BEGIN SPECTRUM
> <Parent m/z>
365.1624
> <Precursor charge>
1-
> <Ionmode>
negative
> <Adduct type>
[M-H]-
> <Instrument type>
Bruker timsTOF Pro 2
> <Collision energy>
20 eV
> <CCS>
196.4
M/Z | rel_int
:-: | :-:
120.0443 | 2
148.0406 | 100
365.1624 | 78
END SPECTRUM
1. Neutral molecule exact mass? 366.1692
2. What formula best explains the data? C20H22N4O3
3. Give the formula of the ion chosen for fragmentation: C20H21N4O3-
4. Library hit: 3-(3-oxo-3,4-dihydro-2H-1,4-benzoxazin-4-yl)-N-[6-(pyrrolidin-1-yl)pyridin-3-yl]propanamide
5. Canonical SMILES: O=C(CCN1C(=O)COc2ccccc21)Nc1ccc(N2CCCC2)nc1
